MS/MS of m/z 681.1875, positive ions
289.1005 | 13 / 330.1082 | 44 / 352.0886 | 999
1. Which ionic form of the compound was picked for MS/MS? [2M+Na]+
2. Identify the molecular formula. C14H14F3N3O3
3. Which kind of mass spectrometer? Bruker timsTOF Pro 2
4. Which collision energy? 40 eV
5. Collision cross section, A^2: 237.9
